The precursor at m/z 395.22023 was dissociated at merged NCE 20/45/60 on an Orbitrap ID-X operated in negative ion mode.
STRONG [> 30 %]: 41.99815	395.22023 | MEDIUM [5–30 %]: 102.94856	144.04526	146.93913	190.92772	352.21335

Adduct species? [M-H]-
Main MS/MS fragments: 352.21335 C20H26N5O-; 144.04526 C9H6NO-; 41.99815 CNO-
How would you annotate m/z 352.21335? C20H26N5O-
Losses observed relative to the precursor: CHNO (isocyanic acid) to 352.21335
Fingerprint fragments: 41.99815 = cyanate
Which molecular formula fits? C21H28N6O2
Count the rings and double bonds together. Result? 11
Structure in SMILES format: C(N)(=O)c1cc(C2CCCN(C(=O)c3ccc(N4CCCCCC4)nc3)C2)[nH]n1
